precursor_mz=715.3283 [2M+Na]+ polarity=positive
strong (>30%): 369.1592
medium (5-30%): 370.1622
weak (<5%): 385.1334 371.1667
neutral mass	346.1693
formula	C19H23FN2O3
instrument	Bruker timsTOF Pro 2
collision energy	20 eV
ccs	258.6
